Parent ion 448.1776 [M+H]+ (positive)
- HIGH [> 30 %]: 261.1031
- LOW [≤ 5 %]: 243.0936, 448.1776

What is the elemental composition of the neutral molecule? C24H22FN5O3
Formula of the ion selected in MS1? C24H23FN5O3+
Give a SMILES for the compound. Cc1ccc(-n2nc(C(=O)Nc3cccc(C4(C)NC(=O)NC4=O)c3)c3c2CCC3)c(F)c1
Instrument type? Orbitrap ID-X
CE: NCE 20
